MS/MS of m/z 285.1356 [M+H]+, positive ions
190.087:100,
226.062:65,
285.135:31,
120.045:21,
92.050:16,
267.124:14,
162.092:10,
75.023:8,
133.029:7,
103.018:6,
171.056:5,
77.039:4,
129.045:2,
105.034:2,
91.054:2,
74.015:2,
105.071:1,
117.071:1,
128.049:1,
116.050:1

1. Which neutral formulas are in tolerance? C12H17FN4O3 (-0.5 ppm), C15H16N4O2 (+3.5 ppm), C11H21FO7 (+4.2 ppm), C10H22FN2O4P (-6.3 ppm); 26 CHNOPSFCl formulas within 10 ppm
2. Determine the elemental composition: C15H16N4O2
3. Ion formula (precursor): C15H17N4O2+
4. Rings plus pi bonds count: 10
5. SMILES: CCCNC(=O)c1cccc(C(=O)Nc2cnccn2)c1
6. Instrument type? Bruker timsTOF Pro 2
7. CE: 20/40/60 eV combined
8. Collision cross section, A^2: 176.0
